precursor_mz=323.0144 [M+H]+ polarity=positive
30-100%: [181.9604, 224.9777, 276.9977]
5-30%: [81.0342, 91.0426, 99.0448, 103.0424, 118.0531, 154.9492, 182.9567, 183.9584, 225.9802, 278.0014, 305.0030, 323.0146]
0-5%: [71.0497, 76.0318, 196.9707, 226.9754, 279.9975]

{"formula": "C12H11BrN4O2", "smiles": "O=C(O)C(C1CC1)n1nnc(-c2ccc(Br)cc2)n1", "instrument": "Bruker timsTOF Pro 2", "collision_energy": "stepped 20/40/60 eV", "ccs": "168.4"}
